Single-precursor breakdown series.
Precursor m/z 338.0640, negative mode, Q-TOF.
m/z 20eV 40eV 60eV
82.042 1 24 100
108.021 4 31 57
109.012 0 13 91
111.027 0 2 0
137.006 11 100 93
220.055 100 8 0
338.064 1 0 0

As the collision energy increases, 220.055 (C10H10N3OS-) gives way to 82.042 (C3H4N3-) as the dominant ion.
adduct: [M-H]-
fragments: 220.055 C10H10N3OS-, 137.006 C7H5OS-, 109.012 C6H5S-, 108.021 C4H2N3O-, 82.042 C3H4N3-
formula: C14H17N3O3S2
smiles: Cc1ccc(CC(=O)Nc2ccnn2C2CCS(=O)(=O)C2)s1
name: N-[1-(1,1-dioxo-1lambda6-thiolan-3-yl)-1H-pyrazol-5-yl]-2-(5-methylthiophen-2-yl)acetamide
